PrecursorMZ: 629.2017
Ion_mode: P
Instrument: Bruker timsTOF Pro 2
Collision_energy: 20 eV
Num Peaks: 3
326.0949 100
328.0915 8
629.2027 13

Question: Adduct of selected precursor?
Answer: [2M+Na]+
Question: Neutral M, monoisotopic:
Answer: 303.1053
Question: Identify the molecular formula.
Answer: C12H18FN3O3S
